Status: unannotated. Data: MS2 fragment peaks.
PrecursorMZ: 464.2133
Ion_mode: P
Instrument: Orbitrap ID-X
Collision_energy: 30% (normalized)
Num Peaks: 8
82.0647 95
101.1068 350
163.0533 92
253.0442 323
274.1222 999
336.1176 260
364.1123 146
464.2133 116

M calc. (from [M+H]+): 464.2133 - 1.0073 = 463.2060 Da
Of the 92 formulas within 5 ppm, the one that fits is C22H30FN5O3S (+1.5 ppm, RDBE 10).
Explaining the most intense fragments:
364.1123 C17H19FN3O3S+, loss of C5H12N2
336.1176 C16H19FN3O2S+, loss of C6H12N2O
274.1222 C11H20N3O3S+, loss of C11H11FN2
253.0442 C11H10FN2O2S+, loss of C11H21N3O
101.1068 C5H13N2+, loss of C17H18FN3O3S
Annotation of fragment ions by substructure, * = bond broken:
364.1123 *C(=O)C1CCN(S(=O)(=O)c2c(C)nn(-c3ccc(F)cc3)c2C)CC1
336.1176 *C1CCN(S(=O)(=O)c2c(C)nn(-c3ccc(F)cc3)c2C)CC1
274.1222 *S(=O)(=O)N1CCC(C(=O)N2CCN(C)CC2)CC1
253.0442 *S(=O)(=O)c1c(C)nn(-c2ccc(F)cc2)c1C
Name: 1-(1-{[1-(4-FLUOROPHENYL)-3,5-DIMETHYL-1H-PYRAZOL-4-YL]SULFONYL}PIPERIDINE-4-CARBONYL)-4-METHYLPIPERAZINE; Formula: C22H30FN5O3S; SMILES: Cc1nn(-c2ccc(F)cc2)c(C)c1S(=O)(=O)N1CCC(C(=O)N2CCN(C)CC2)CC1
